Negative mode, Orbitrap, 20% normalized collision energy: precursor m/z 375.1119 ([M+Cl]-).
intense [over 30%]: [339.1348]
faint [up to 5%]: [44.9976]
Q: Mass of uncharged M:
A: 340.1423
Q: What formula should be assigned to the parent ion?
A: C19H20ClN2O4-
Q: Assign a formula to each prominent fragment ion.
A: 339.1348 C19H19N2O4-
Q: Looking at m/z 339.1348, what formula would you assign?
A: C19H19N2O4-
Q: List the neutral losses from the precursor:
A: ClH (hydrogen chloride) to 339.1348
Q: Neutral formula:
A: C19H20N2O4
Q: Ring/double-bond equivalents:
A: 11
Q: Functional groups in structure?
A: phenol; methoxy; benzene ring; pyrazole
Q: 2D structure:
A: CCOc1ccc(-c2n[nH]c(C)c2Oc2cccc(OC)c2)c(O)c1
